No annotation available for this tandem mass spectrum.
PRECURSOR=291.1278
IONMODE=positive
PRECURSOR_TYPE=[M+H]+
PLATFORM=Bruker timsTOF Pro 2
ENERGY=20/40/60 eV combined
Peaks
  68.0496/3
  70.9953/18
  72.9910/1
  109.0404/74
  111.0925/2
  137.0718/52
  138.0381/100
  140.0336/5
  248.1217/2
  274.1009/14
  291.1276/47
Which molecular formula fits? C14H18N4OS. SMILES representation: c1(C)cc(C(=O)NCc2csc(C3CC3)n2)n(CC)n1.
